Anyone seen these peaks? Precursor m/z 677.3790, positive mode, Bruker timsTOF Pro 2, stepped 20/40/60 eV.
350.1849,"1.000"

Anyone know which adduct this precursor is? [2M+Na]+
Anyone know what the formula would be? C19H25N3O2
Assign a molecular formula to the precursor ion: C38H50N6NaO4+
Assign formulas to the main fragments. 350.1849 C19H25N3NaO2+
